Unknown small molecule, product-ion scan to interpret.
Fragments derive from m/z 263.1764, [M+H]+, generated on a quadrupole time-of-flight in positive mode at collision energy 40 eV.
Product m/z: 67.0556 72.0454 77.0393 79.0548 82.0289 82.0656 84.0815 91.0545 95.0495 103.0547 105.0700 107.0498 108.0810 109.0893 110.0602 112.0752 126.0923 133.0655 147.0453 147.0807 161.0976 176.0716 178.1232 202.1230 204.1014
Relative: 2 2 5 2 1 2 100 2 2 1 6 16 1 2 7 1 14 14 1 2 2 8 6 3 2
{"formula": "C15H22N2O2", "smiles": "CC(N)CC(=O)N1CCC(Oc2ccccc2)CC1"}
